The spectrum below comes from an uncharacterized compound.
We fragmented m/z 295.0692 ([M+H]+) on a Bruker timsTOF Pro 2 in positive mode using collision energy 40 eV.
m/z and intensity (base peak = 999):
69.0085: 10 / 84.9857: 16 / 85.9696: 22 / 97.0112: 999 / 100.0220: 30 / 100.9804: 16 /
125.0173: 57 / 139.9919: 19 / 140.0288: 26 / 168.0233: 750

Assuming [M+H]+, what neutral mass results? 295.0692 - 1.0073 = 294.0619 Da.
Got 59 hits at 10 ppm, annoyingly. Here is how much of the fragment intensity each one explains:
C9H15FN4O2S2 -0.4 ppm, 100%
C10H19N2O2PS2 -2.2 ppm, 100%
C12H14N4OS2 +3.5 ppm, 100%
C8H14N4O6S -5.0 ppm, 100%
Fragments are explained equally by C12H14N4OS2 and C8H14N4O6S; identified formula C12H14N4OS2 (+3.5 ppm, RDBE 8).
Given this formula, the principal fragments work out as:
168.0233 C6H6N3OS+, loss of C6H9NS
125.0173 C5H5N2S+, loss of C7H10N2OS
97.0112 C5H5S+, loss of C7H10N4OS
Parts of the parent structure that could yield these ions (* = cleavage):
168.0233 *C(=O)Nc1nnc(C2CC2)s1
125.0173 *c1nnc(C2CC2)s1
97.0112 *Cc1cccs1
Solution: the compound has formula C12H14N4OS2 and SMILES CN(Cc1cccs1)C(=O)Nc1nnc(C2CC2)s1.
